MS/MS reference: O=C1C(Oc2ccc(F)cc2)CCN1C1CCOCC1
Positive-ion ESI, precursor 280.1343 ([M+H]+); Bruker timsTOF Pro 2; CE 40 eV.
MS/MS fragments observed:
70.065 29
84.044 34
85.052 30
114.091 100
123.067 7
124.076 25
168.103 21
169.110 30
Ion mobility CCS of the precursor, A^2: 163.8
